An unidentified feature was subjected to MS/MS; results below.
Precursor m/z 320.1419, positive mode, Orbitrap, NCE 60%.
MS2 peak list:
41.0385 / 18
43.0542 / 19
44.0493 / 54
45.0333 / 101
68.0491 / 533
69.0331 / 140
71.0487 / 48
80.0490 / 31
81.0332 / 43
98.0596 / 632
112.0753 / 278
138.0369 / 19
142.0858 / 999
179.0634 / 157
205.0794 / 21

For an [M+H]+ ion, the uncharged species has mass 320.1419 - 1.0073 = 319.1346 Da.
Entry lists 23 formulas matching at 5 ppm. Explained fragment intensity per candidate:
C14H23FNO4P -0.8 ppm, 99%
C15H23ClFNO3 -1.3 ppm, 99%
C16H21N3O2S -2.6 ppm, 100%
Most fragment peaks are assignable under C16H21N3O2S, so it is kept (-2.6 ppm, RDBE 8).
The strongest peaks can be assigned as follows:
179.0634 C9H11N2S+, loss of C7H11NO2
142.0858 C7H12NO2+, loss of C9H10N2S
112.0753 C6H10NO+, loss of C10H12N2OS
98.0596 C5H8NO+, loss of C11H14N2OS
68.0491 C4H6N+, loss of C12H16N2O2S
Result: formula C16H21N3O2S, SMILES Cc1nn(CCNC(=O)C2CCOC2)c(C)c1-c1cccs1
